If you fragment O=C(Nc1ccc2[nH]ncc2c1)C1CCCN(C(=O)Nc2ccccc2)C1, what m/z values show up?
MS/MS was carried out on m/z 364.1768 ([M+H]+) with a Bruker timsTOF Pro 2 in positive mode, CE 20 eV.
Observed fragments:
"271.120","1.00"
"231.113","0.15"
"228.114","0.10"
"364.178","0.08"
"112.076","0.05"
"243.125","0.04"
"84.082","0.03"
CCS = 193.7
